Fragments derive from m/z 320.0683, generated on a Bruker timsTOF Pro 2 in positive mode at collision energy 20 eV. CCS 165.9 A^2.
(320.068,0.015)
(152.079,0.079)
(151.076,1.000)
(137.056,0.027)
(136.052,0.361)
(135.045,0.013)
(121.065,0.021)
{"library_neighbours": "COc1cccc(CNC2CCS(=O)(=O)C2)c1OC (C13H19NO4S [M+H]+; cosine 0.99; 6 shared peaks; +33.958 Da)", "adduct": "[M+H]+", "formula": "C12H12F3N3O2S", "precursor_ion": "C12H13F3N3O2S+", "fragments": "151.076 C9H11O2+", "groups": "methoxy; benzene ring; trifluoromethyl", "smiles": "COc1cccc(CNc2nnc(C(F)(F)F)s2)c1OC", "name": "N-[(2,3-dimethoxyphenyl)methyl]-5-(trifluoromethyl)-1,3,4-thiadiazol-2-amine"}
